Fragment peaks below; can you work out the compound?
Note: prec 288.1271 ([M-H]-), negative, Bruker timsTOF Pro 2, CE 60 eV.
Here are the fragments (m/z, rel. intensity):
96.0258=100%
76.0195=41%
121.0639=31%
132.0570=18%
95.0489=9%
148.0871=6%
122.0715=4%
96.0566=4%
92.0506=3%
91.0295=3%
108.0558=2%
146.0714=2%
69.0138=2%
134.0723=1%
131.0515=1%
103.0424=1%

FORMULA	C14H16FN5O
SMILES	Cc1nc(C2CCCCN2C(=O)c2cncc(F)c2)n[nH]1
